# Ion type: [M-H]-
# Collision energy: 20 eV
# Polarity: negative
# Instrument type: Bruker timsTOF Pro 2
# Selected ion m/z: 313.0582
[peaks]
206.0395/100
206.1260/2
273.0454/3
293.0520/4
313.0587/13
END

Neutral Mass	314.0649
Formula	C12H12F2N4O2S
Fragments	293.0520 C12H10FN4O2S-, 206.0395 C9H8N3OS-
Rdbe	8
Smiles	COc1cccc(-c2nsc(NC(=O)NCC(F)F)n2)c1
